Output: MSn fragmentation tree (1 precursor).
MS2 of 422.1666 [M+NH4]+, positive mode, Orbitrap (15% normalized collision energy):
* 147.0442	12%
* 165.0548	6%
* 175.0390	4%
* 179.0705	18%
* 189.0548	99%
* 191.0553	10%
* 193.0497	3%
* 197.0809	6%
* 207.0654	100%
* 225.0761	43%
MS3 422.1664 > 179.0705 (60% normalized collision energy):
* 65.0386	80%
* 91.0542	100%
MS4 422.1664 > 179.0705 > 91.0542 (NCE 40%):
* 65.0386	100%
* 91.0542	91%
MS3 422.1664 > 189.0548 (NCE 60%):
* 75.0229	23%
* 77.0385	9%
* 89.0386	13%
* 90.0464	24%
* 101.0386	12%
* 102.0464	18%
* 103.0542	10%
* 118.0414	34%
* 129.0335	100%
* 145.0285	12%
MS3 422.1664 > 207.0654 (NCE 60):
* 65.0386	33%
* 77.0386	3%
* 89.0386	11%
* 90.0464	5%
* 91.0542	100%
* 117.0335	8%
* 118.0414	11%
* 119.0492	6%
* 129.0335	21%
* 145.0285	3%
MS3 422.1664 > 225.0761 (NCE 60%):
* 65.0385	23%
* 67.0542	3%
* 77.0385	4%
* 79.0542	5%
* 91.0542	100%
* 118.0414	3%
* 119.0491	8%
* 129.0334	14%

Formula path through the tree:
C17H28NO11+ -(C7H17NO8)-> C10H11O3+ -(C3H4O3)-> C7H7+
C17H28NO11+ -(C6H19NO8)-> C11H9O3+
C17H28NO11+ -(C6H17NO7)-> C11H11O4+
C17H28NO11+ -(C6H15NO6)-> C11H13O5+
Question: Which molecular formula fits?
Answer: C17H24O11
Question: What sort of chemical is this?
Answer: Terpene glycosides
Question: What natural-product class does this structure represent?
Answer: Terpenoids / Monoterpenoids / Iridoids monoterpenoids
Question: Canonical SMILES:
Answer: C12C(CO)=CCC1(O)C(C(=O)OC)=COC2OC1OC(CO)C(O)C(O)C1O
Question: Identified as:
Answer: Theviridoside
Question: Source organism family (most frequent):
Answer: Apocynaceae
